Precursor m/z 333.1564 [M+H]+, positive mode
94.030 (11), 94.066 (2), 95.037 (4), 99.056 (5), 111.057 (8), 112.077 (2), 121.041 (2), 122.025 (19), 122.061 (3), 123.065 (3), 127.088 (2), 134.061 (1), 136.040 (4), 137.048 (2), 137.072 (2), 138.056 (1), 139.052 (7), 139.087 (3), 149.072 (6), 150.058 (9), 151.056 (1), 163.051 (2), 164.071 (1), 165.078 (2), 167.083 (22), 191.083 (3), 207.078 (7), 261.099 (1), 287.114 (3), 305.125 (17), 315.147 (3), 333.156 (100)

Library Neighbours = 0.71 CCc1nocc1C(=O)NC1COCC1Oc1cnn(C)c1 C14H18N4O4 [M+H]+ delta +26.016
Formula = C16H20N4O4
Fragments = 305.125 C14H17N4O4+, 167.083 C8H11N2O2+, 122.025 C6H4NO2+
Smiles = CCOc1cc(C(=O)NC2COCC2Oc2cnn(C)c2)ccn1
Instrument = Bruker timsTOF Pro 2
Collision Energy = stepped 20/40/60 eV
Ccs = 178.4
